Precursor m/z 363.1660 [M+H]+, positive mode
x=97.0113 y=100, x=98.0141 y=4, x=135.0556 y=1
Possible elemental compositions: C18H23FN4OS (+2.9 ppm), C15H29F3O2S2 (+7.2 ppm), C12H28ClFN4O3S (+9.0 ppm); 76 CHNOPSFCl formulas within 10 ppm
Which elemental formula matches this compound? C18H23FN4OS
Name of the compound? N-{[(2S,4S)-4-fluoro-1-[(thiophen-2-yl)methyl]pyrrolidin-2-yl]methyl}-N,2,4-trimethylpyrimidine-5-carboxamide
Suggested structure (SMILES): Cc1ncc(C(=O)N(C)CC2CC(F)CN2Cc2cccs2)c(C)n1
MS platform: Bruker timsTOF Pro 2
CE: 40 eV
Collision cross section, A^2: 185.3
